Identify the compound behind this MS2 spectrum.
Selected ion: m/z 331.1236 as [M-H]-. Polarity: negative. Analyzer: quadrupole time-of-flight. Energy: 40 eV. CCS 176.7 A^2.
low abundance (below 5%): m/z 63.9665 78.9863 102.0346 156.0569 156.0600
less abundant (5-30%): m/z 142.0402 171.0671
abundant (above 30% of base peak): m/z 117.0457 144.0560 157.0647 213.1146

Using [M-H]-, the arithmetic 331.1236 + 1.0073 gives 332.1309 Da for M.
Elemental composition C16H20N4O2S (+0.5 ppm, RDBE 9), picked from 63 formulas within 10 ppm.
Interpreting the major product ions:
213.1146 C12H13N4-, loss of C4H6O2S
171.0671 C9H7N4-, loss of C7H12O2S
144.0560 C8H6N3-, loss of C8H13NO2S
142.0402 C8H4N3-, loss of C8H15NO2S
78.9863 CH3O2S-, loss of C15H16N4
Fragment-to-structure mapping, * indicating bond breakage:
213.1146 *N(CC=C)Cc1nc(N)c2ccccc2n1
171.0671 *N(*)Cc1nc(N)c2ccccc2n1
144.0560 *c1nc(N)c2ccccc2n1
142.0402 *c1nc(N)c2ccccc2n1
Name: 3-{[(4-aminoquinazolin-2-yl)methyl](prop-2-en-1-yl)amino}-1lambda6-thiolane-1,1-dione; Formula: C16H20N4O2S; SMILES: C=CCN(Cc1nc(N)c2ccccc2n1)C1CCS(=O)(=O)C1
